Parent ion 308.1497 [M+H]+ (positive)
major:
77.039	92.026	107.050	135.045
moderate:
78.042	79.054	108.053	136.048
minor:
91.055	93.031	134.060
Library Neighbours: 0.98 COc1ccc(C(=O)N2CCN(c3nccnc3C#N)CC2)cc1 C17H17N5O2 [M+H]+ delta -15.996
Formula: C16H21NO5
Fragments: 135.045 C8H7O2+; 92.026 C6H4O+; 77.039 C6H5+
Diagnostic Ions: 135.045 = methylenedioxybenzyl or methoxybenzoyl, 77.039 = phenyl
Smiles: COc1ccc(C(=O)N(CCC(=O)O)C2CCOCC2)cc1
Instrument: Bruker timsTOF Pro 2
Collision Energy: 60 eV
Ccs: 170.5
